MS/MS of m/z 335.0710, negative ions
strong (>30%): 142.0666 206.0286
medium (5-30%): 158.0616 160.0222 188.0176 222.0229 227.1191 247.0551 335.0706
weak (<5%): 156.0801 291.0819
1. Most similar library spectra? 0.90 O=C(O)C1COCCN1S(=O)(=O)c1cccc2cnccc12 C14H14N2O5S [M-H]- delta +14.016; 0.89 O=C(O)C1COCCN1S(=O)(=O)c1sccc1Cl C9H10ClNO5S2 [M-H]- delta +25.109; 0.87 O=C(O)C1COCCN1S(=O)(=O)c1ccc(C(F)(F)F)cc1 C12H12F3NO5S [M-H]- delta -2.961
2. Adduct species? [M-H]-
3. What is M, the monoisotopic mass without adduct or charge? 336.0780
4. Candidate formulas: C15H16N2O5S (+0.8 ppm), C11H22ClFO6S (-8.0 ppm), C10H20Cl2F2N4S (+8.6 ppm), C7H19Cl2FN8S (-9.4 ppm); 102 CHNOPSFCl formulas within 10 ppm
5. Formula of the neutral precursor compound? C15H16N2O5S
6. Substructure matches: carboxylic acid; sulfonamide; benzene ring; pyridine; morpholine
7. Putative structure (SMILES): Cc1ccc2ncccc2c1S(=O)(=O)N1CCOCC1C(=O)O
8. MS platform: Bruker timsTOF Pro 2
9. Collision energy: 20/40/60 eV combined
10. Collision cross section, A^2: 171.5
